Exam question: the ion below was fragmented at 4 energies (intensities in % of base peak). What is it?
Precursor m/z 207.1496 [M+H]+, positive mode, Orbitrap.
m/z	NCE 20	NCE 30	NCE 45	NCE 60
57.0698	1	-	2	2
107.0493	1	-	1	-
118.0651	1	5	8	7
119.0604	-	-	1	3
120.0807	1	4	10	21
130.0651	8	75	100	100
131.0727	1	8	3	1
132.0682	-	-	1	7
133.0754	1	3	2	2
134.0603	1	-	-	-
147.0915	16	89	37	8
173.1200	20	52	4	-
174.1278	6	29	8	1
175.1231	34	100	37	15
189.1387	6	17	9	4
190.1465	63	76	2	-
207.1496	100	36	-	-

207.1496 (C12H19N2O+) dominates at low energy and 130.0651 (C9H8N+) at high energy.
1. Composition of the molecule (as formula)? C12H18N2O
2. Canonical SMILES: CCCCc1ccc(N=CNO)c(C)c1
